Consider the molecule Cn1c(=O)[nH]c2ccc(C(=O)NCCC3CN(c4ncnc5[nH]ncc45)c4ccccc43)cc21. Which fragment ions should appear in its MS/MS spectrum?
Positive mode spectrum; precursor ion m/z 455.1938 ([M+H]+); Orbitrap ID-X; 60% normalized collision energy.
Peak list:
strong (>30%): 175.050 165.066
medium (5-30%): 147.055 119.060
weak (<5%): 236.093 121.051
